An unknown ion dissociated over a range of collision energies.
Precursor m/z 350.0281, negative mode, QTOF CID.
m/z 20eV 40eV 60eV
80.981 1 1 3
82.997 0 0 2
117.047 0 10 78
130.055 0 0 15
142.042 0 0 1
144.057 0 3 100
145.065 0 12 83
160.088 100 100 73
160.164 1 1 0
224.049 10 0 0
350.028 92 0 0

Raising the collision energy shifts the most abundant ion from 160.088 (C9H10N3-) to 144.057 (C8H6N3-).
Q: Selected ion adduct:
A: [M-H]-
Q: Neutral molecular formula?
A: C14H13N3O4S2
Q: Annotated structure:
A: CN(C)c1ccc(C#N)c(NS(=O)(=O)c2cc(C(=O)O)cs2)c1
